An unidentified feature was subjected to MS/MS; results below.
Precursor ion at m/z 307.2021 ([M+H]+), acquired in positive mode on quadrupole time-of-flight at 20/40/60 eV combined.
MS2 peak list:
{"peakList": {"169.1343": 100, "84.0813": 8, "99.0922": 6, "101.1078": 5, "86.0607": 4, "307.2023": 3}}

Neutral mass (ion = [M+H]+): 307.2021 - 1.0073 = 306.1948 Da.
Candidate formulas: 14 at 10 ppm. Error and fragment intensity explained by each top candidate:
C10H26N8OS -0.7 ppm, 100%
C17H26N2O3 +1.6 ppm, 100%
C14H27FN2O4 -2.2 ppm, 100%
C15H23FN6 -6.5 ppm, 100%
C17H26N2O3 or C15H23FN6? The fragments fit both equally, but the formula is C17H26N2O3 (+1.6 ppm, RDBE 6).
Candidate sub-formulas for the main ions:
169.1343 C9H17N2O+, loss of C8H10O2
101.1078 C5H13N2+, loss of C12H14O3
99.0922 C5H11N2+, loss of C12H16O3
86.0607 C4H8NO+, loss of C13H19NO2
84.0813 C5H10N+, loss of C12H17NO3
Substructures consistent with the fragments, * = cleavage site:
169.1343 *CCCC(=O)N1CCNCC1C
101.1078 *N1CCNCC1C
99.0922 *N1CCNCC1C
84.0813 *CCNCC(*)C
The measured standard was 4-(2-ethoxyphenoxy)-1-(2-methylpiperazin-1-yl)butan-1-one (C17H26N2O3), SMILES CCOc1ccccc1OCCCC(=O)N1CCNCC1C.
